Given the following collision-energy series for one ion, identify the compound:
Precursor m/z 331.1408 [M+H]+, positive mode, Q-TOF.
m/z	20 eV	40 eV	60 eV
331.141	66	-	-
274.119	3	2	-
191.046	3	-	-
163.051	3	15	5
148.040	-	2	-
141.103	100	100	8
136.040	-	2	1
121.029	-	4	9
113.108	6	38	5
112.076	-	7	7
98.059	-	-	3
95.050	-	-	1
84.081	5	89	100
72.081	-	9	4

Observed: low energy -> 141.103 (C7H13N2O+) base peak; high energy -> 84.081 (C5H10N+) base peak.
fragments: 163.051 C8H7N2O2+; 141.103 C7H13N2O+; 113.108 C6H13N2+; 84.081 C5H10N+
formula: C16H18N4O4
smiles: CC1(C)CNC(=O)C1NCc1nc(-c2ccc3c(c2)OCO3)no1
